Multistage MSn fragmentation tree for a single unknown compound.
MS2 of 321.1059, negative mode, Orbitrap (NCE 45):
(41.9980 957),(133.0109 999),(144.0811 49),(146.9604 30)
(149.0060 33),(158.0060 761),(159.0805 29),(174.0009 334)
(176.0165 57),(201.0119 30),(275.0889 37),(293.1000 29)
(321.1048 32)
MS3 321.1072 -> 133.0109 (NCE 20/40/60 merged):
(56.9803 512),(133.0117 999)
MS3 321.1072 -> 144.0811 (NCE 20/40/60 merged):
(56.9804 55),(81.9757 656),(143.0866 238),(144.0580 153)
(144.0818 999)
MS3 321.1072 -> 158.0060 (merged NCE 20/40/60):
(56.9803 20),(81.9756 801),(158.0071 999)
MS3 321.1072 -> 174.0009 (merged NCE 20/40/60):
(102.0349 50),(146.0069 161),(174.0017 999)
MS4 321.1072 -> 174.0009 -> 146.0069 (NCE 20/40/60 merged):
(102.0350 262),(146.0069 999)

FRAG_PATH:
C19H17N2OS- -(C11H12N2O)-> C8H5S-
C19H17N2OS- -(C9H7NOS)-> C10H10N-
C19H17N2OS- -(C10H13NO)-> C9H4NS-
C19H17N2OS- -(C10H13N)-> C9H4NOS- -(CO)-> C8H4NS-
adduct	[M-H]-
formula	C19H18N2OS
smiles	Cc1cc(C)c(C=NNC(=O)c2csc3ccccc23)c(C)c1
